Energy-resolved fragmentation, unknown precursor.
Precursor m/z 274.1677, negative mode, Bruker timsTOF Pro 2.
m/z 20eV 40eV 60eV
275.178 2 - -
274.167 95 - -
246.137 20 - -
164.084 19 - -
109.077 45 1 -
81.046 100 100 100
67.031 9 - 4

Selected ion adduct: [M-H]-. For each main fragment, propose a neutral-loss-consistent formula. 246.137 C12H16N5O-, 164.084 C8H10N3O-, 109.077 C6H9N2-, 81.046 C4H5N2-. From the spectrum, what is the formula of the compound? C14H21N5O. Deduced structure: c1c(C)nn(CC)c1C(=O)NCC(C)Cn1cccn1.
